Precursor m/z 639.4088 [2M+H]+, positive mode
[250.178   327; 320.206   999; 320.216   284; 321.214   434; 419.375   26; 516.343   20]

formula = C16H25N5O2
precursor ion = C32H51N10O4+
fragments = 320.206 C16H26N5O2+
instrument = Bruker timsTOF Pro 2
collision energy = 20 eV
ccs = 245.0
